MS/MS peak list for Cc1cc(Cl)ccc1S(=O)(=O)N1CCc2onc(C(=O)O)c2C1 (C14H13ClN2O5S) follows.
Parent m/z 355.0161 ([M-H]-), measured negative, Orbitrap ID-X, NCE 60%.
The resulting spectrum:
203.988(1000)(C7H7ClNO2S-) 188.978(67)(C7H6ClO2S-) 141.011(32) 140.027(333) 125.016(161)(C7H6Cl-) 79.981(96)(H2NO2S-) 78.973(37)(HNO2S-) 77.965(40)(NO2S-) 40.019(49)(C2H2N-)
